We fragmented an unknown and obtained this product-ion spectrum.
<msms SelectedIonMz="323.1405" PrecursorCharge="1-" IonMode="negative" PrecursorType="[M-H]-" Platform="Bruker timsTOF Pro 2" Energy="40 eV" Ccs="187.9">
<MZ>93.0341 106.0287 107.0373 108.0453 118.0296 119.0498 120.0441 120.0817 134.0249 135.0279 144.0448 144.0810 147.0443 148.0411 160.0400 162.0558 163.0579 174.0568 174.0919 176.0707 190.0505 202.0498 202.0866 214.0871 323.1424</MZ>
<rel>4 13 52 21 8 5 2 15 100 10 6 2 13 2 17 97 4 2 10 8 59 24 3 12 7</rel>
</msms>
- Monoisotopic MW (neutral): 324.1474
- Give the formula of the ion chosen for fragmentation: C19H19N2O3-
- Give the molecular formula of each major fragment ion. 202.0498 C11H8NO3-, 190.0505 C10H8NO3-, 162.0558 C9H8NO2-, 160.0400 C9H6NO2-, 134.0249 C7H4NO2-, 120.0817 C8H10N-, 108.0453 C6H6NO-, 107.0373 C6H5NO-
- m/z 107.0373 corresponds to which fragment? C6H5NO-
- Identify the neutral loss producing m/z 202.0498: C8H11N
- Composition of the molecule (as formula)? C19H20N2O3
- Hydrogen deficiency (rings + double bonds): 11
- Structural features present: amide, lactam, phenol, benzene ring
- SMILES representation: c1cc(N2CC(C(=O)Nc3ccc(O)cc3)CC2=O)ccc1CC
